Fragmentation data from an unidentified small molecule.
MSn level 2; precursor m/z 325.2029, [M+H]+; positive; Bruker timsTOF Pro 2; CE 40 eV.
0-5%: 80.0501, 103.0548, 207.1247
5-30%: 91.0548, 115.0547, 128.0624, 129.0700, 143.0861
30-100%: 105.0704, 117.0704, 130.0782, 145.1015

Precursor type [M+H]+; M(neutral) = 325.2029 - 1.0073 = 324.1956 Da.
Taking C19H24N4O from the 24 candidates at 10 ppm (+1.9 ppm error, RDBE 10).
Fragments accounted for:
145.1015 C11H13+, loss of C8H12N4O
143.0861 C11H11+, loss of C8H14N4O
130.0782 C10H10+, loss of C9H15N4O
129.0700 C10H9+, loss of C9H16N4O
117.0704 C9H9+, loss of C10H16N4O
105.0704 C8H9+, loss of C11H16N4O
91.0548 C7H7+, loss of C12H18N4O; benzyl/tropylium
Result: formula C19H24N4O, SMILES CCn1nncc1C(=O)N(C1CC1)C1CC(c2ccccc2C)C1
Heads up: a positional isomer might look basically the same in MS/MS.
